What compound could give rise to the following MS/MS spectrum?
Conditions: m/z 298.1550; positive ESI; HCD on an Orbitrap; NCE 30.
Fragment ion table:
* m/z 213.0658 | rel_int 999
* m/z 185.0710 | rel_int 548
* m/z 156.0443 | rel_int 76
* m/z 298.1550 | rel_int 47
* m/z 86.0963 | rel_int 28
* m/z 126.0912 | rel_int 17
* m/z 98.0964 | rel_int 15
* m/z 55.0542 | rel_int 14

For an [M+H]+ ion, the uncharged species has mass 298.1550 - 1.0073 = 297.1477 Da.
The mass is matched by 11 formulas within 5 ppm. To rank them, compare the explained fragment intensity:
C17H19N3O2 0.0 ppm, 100%
C8H21FN7O2P -0.4 ppm, 100%
C9H21ClFN7O -1.0 ppm, 100%
Result: C17H19N3O2 (0.0 ppm, RDBE 10). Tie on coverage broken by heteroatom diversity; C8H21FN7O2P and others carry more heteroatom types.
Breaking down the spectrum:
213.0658 C12H9N2O2+, loss of C5H11N
185.0710 C11H9N2O+, loss of C6H11NO
156.0443 C10H6NO+, loss of C7H14N2O
Final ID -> c1cc(-c2ccccc2)nc(=O)n1CC(=O)N(C)CC1CC1 | C17H19N3O2
